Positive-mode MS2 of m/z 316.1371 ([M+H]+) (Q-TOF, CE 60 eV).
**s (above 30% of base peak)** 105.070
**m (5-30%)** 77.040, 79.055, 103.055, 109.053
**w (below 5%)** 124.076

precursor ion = C18H22NO2S+
fragments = 109.053 C6H7NO+; 105.070 C8H9+; 103.055 C8H7+; 79.055 C6H7+; 77.040 C6H5+
formula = C18H21NO2S
rdbe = 9
groups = amide; methoxy; thioether; benzene ring
smiles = COc1ccccc1NC(=O)C(C)SCc1ccccc1C
